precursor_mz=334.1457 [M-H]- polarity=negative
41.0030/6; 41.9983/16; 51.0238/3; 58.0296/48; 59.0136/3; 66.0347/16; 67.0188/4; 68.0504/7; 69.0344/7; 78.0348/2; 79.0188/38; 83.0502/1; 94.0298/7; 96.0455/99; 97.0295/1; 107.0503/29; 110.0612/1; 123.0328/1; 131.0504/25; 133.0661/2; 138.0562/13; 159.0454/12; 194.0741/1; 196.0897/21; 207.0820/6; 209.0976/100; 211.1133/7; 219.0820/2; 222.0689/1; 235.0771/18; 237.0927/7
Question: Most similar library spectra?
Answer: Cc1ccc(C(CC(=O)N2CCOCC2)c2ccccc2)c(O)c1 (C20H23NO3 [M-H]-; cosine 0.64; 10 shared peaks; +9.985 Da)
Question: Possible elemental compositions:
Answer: C8H20F3N7O4 (+0.3 ppm), C15H27Cl2N3O (-0.4 ppm), C10H24ClF2N5O3 (-1.8 ppm), C21H21NO3 (+2.5 ppm); 23 CHNOPSFCl formulas within 5 ppm
Question: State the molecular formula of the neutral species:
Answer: C21H21NO3
Question: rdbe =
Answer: 12
Question: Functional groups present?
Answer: amide, phenol, benzene ring, furan
Question: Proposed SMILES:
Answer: Cc1ccc(O)c(C(CC(=O)NCc2ccco2)c2ccccc2)c1
Question: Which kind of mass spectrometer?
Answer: Orbitrap ID-X
Question: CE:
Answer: NCE 60
